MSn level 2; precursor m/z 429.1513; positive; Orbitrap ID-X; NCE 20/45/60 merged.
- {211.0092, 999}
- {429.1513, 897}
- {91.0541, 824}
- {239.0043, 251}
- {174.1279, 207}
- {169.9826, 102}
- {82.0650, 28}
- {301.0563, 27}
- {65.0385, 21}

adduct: [M+H]+
neutral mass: 428.1438
candidate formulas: C22H25ClN4OS (+0.6 ppm), C18H23F2N4O4P (+3.6 ppm), C16H27ClF2N4O3S (-4.7 ppm); 111 CHNOPSFCl formulas within 5 ppm
formula: C22H25ClN4OS
smiles: CN(CC(=O)NC1CCN(Cc2ccccc2)CC1)c1nc2c(Cl)cccc2s1
